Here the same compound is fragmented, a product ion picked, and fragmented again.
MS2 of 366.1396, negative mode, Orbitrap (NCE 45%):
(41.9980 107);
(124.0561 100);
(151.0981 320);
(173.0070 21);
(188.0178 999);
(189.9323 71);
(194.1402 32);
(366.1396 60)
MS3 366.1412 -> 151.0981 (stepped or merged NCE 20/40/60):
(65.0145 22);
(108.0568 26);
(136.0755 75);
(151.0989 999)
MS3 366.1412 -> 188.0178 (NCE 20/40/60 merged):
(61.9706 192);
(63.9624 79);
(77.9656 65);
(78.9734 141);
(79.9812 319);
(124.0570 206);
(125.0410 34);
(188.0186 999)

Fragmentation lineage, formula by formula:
C16H21FN5O2S- -(C9H10FNO2S)-> C7H11N4-
ADDUCT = [M-H]-
FORMULA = C16H22FN5O2S
SMILES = Cc1nc(NCCNS(=O)(=O)c2cc(F)ccc2C)cc(N(C)C)n1
